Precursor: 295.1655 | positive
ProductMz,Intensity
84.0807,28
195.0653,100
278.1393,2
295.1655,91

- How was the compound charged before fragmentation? [M+H]+
- From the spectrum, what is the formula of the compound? C15H22N2O4
- Anyone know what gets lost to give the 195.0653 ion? C5H12N2
- Please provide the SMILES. COc1cc(C(=O)NC2CCCNC2)cc(OC)c1OC
- Compound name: troxipide
- MS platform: Orbitrap ID-X
- CE: NCE 20%
